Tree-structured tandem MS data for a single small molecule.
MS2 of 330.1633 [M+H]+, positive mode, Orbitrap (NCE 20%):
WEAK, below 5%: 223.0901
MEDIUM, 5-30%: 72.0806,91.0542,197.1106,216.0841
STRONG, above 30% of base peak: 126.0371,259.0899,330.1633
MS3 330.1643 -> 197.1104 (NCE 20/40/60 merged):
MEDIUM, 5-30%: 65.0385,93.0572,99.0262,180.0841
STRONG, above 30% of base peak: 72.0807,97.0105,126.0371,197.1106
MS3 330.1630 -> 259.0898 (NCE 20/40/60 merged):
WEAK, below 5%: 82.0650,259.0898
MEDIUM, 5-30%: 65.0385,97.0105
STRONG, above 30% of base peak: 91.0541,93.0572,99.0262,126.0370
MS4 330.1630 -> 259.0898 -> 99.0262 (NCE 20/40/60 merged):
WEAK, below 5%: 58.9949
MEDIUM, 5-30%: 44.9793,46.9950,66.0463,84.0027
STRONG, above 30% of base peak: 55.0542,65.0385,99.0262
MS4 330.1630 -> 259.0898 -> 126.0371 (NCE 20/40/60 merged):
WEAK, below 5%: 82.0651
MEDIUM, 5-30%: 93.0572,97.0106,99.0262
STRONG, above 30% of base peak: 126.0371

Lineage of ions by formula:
C18H24N3OS+ -(C8H7NO)-> C10H17N2S+
C18H24N3OS+ -(C4H9N)-> C14H15N2OS+ -(C9H8N2O)-> C5H7S+
C18H24N3OS+ -(C4H9N)-> C14H15N2OS+ -(C8H7NO)-> C6H8NS+
formula	C18H23N3OS
smiles	O=C(NCc1ccccc1)NCC(c1ccsc1)N1CCCC1
